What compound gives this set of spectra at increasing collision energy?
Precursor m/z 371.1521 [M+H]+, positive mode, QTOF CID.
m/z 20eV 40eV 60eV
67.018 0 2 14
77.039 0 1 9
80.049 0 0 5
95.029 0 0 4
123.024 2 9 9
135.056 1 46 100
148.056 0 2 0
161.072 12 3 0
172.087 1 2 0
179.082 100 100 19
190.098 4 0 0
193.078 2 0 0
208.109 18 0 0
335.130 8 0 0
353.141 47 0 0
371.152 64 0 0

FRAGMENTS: 353.141 C19H18FN4O2+, 135.056 C7H7N2O+, 67.018 C4H3O+
FORMULA: C19H19FN4O3
SMILES: CC1Cc2c(C(=O)NCc3cc(-c4ccccc4F)on3)n[nH]c2C(C)O1
